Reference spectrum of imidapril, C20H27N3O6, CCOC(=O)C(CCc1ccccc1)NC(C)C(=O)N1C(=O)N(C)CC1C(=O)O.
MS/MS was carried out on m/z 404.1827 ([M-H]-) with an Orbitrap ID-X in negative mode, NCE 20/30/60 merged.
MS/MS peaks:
41.9981;11% = CNO-
74.0243;5% = C2H4NO2-
84.0450;5% = C4H6NO-
91.0549;25% = C7H7-
97.0403;6% = C4H5N2O-
99.0560;41% = C4H7N2O-
143.0457;100% = C5H7N2O3-
153.0665;26% = C7H9N2O2-
155.0822;7% = C7H11N2O2-
160.0764;5% = C10H10NO-
188.1070;5% = C12H14NO-
204.1024;8% = C12H14NO2-
213.1028;7% = C13H13N2O-
257.1287;7% = C15H17N2O2-
278.1386;4%
314.1498;8% = C17H20N3O3-
317.1491;11% = C17H21N2O4-
360.1911;38% = C19H26N3O4-
404.1813;45% = C20H26N3O6-
